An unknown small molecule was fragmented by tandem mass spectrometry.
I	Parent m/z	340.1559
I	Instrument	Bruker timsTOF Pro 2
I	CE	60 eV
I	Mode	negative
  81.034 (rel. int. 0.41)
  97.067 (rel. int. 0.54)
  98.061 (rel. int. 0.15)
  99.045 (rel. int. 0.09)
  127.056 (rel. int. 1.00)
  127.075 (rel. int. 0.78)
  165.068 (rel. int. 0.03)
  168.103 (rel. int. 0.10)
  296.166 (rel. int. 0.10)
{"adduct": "[M-H]-", "formula": "C20H23NO4", "smiles": "CC1CC(C(=O)NC(C)(C)c2ccc3ccccc3c2)OC1C(=O)O"}
